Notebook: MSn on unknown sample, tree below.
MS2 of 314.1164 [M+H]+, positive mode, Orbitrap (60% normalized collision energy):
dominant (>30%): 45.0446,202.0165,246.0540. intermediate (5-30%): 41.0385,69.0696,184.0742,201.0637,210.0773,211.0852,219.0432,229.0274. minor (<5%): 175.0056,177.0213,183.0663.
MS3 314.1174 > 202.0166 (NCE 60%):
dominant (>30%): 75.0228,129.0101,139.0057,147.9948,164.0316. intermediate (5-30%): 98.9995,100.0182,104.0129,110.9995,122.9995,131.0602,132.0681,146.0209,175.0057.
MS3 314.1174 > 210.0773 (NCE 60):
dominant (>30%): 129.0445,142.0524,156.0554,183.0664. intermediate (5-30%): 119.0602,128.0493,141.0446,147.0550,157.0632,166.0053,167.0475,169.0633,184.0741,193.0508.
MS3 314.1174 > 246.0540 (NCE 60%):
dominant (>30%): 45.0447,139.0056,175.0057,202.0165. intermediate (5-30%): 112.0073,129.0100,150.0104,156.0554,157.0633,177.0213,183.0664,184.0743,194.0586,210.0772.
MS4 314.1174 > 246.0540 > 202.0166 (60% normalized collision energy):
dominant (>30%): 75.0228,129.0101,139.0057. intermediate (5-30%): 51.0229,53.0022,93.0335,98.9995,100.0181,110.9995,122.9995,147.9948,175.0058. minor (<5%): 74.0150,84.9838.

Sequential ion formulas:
C16H17ClN5+ -(C5H9Cl)-> C11H8N5+
C16H17ClN5+ -(C5H8)-> C11H9ClN5+ -(CH4N2)-> C10H5ClN3+
Formula	C16H16ClN5
Smiles	c1cccc(Cl)c1-n1ncc2c(NC3CCCC3)ncnc21
Name	1-(2-chlorophenyl)-N-cyclopentyl-1H-pyrazolo[3,4-d]pyrimidin-4-amine
